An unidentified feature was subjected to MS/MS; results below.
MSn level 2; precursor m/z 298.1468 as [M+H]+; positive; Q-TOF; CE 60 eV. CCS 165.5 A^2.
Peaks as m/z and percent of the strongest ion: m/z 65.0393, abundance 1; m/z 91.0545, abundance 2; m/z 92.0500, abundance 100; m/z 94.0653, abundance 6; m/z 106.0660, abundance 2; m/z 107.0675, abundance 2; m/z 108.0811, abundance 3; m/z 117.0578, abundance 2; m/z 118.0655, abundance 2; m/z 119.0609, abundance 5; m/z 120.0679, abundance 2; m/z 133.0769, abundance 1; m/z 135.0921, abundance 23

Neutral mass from [M+H]+: 298.1468 - 1.0073 = 297.1395 Da.
Even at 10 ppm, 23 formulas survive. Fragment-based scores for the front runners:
C16H16FN5 +1.9 ppm, 99%
C13H17F2N5O -2.0 ppm, 100%
C15H21ClFN3 -4.3 ppm, 99%
C11H19N7OS +7.9 ppm, 100%
C13H20FN5S -9.5 ppm, 99%
Fragment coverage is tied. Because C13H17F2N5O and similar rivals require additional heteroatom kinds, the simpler C16H16FN5 is chosen (+1.9 ppm; RDBE 11).
Working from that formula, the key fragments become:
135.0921 C8H11N2+, loss of C8H6FN3
119.0609 C7H7N2+, loss of C9H10FN3
94.0653 C6H8N+, loss of C10H9FN4
92.0500 C6H6N+, loss of C10H11FN4
Annotated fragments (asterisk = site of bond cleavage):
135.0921 *Cc1cccnc1N(C)C
119.0609 *c1cccnc1N(C)C
94.0653 *Cc1cccnc1*
92.0500 *Cc1cccnc1*
The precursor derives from N-{[2-(dimethylamino)pyridin-3-yl]methyl}-8-fluoroquinazolin-4-amine (C16H16FN5), SMILES c12cccc(F)c1ncnc2NCc1cccnc1N(C)C.
